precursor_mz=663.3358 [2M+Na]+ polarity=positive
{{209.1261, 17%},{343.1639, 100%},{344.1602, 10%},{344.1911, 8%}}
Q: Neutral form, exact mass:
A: 320.1736
Q: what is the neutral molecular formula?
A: C17H24N2O4
Q: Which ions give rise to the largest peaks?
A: 343.1639 C17H24N2NaO4+, 209.1261 C9H18N2NaO2+
Q: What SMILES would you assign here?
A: COC(=O)CCN1CCN(C(=O)c2cccc(C)c2O)C(C)C1
Q: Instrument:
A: Bruker timsTOF Pro 2
Q: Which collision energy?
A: stepped 20/40/60 eV
Q: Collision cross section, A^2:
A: 238.0
